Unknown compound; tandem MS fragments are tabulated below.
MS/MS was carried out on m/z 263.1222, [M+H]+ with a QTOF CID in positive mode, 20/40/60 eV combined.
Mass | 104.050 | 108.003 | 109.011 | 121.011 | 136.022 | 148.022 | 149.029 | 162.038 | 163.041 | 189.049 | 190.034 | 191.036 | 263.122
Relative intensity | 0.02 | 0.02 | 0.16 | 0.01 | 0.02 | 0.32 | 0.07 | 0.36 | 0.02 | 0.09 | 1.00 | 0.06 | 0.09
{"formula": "C14H18N2OS", "smiles": "CCC(C)NC(=O)CCc1nc2ccccc2s1", "name": "3-(1,3-benzothiazol-2-yl)-N-(butan-2-yl)propanamide"}
